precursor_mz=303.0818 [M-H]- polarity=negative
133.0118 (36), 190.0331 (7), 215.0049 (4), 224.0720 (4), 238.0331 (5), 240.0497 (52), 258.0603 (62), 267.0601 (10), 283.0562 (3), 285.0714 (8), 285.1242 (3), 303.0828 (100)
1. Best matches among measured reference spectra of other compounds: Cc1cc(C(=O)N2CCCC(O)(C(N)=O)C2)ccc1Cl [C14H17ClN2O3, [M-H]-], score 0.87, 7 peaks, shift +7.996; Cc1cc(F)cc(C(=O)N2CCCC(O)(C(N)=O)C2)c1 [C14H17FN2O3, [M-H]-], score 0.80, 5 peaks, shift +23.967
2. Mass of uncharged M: 304.0882
3. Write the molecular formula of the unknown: C15H16N2O3S
4. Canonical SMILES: NC(=O)C1(O)CCCN(C(=O)c2cccc3ccsc23)C1
5. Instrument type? Bruker timsTOF Pro 2
6. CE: 20/40/60 eV combined
